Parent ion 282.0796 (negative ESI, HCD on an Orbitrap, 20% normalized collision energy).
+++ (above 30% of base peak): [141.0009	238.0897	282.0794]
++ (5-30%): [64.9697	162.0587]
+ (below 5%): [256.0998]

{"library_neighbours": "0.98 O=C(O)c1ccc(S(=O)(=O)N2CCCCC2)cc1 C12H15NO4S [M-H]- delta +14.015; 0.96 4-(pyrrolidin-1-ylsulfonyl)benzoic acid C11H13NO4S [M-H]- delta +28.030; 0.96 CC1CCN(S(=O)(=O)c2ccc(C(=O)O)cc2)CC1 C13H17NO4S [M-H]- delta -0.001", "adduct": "[M-H]-", "candidate_formulas": "C10H15F2NO6 (+0.5 ppm), C6H12ClF2N9 (-1.2 ppm), C13H17NO4S (-3.4 ppm), C9H10F5N5 (+4.4 ppm), C13H14FNO5 (+4.5 ppm); 13 CHNOPSFCl formulas within 5 ppm", "formula": "C13H17NO4S", "fragments": "238.0897 C12H16NO2S-; 141.0009 C6H5O2S-; 64.9697 HO2S-", "smiles": "CC1CCCN(S(=O)(=O)c2ccc(C(=O)O)cc2)C1"}
